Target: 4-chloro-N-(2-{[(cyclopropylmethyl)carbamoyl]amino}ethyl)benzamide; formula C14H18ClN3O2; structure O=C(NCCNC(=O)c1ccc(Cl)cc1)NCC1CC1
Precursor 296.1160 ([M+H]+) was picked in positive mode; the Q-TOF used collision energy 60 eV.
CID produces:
<MZ>75.023 84.983 111.000 138.995 182.034</MZ>
<I>14 2 100 78 4</I>
<label>"C6H3+" "" "C6H4Cl+" "C7H4ClO+" ""</label>
CCS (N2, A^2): 174.5
